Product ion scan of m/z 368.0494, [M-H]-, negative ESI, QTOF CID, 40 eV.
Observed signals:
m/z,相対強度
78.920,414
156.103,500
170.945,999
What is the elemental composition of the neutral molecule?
C16H20BrNO4
Which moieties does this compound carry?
carboxylic acid, amide, benzene ring, piperidine, aryl bromide
State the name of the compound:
3-{1-[2-(3-bromophenoxy)acetyl]piperidin-3-yl}propanoic acid
Inferred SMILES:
O=C(O)CCC1CCCN(C(=O)COc2cccc(Br)c2)C1
